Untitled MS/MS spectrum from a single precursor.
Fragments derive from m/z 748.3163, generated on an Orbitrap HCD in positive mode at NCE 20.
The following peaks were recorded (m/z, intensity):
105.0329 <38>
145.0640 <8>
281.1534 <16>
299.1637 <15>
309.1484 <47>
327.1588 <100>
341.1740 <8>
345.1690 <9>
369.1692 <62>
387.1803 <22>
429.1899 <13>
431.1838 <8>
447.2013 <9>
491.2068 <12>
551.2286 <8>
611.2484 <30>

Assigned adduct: [M+NH4]+. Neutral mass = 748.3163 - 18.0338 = 730.2825 Da.
Candidates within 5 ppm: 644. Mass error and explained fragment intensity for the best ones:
C42H42N4O6S 0.0 ppm, 100%
C42H48ClO7P -0.2 ppm, 100%
C37H46O15 -1.6 ppm, 100%
Equal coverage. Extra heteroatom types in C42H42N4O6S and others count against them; C37H46O15 stands (-1.6 ppm, RDBE 15).
Can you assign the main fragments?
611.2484 C33H39O11+, loss of C4H11NO4
551.2286 C31H35O9+, loss of C6H15NO6
105.0329 C7H5O+, loss of C30H45NO14; benzoyl
Each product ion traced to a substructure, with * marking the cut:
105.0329 *C(=O)c1ccccc1
How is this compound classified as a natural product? Terpenoids / Diterpenoids
Anyone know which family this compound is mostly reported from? Euphorbiaceae
Everything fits Kansuinin A, C37H46O15, SMILES C=C1C(OC(C)=O)C(OC(=O)c2ccccc2)C(OC(C)=O)C(C)(C)C2OC(O)(C(C)C2=O)C2(OC(C)=O)CC(C)C(OC(C)=O)C2C1OC(C)=O.
